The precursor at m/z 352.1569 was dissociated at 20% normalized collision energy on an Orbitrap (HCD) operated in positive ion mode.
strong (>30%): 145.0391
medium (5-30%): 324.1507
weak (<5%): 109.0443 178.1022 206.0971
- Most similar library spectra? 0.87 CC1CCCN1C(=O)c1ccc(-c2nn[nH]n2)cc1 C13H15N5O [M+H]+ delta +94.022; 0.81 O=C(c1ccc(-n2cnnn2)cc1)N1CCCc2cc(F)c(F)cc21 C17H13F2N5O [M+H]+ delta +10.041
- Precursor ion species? [M+H]+
- Chemical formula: C19H18FN5O
- What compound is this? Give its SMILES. O=C(c1cccc(-n2cnnn2)c1)N1CCCC1Cc1ccc(F)cc1
